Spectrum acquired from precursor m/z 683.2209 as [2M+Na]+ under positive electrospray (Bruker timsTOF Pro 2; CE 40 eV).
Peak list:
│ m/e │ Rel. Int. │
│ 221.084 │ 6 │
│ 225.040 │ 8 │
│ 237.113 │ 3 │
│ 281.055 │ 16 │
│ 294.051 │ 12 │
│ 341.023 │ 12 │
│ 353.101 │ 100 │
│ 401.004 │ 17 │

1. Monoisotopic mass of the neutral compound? 330.1150
2. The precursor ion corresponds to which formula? C32H36N8NaO4S2+
3. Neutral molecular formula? C16H18N4O2S
4. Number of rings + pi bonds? 10
5. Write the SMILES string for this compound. C(C)(Sc1nnc(C(C)(C)C)o1)c1noc(-c2ccccc2)n1
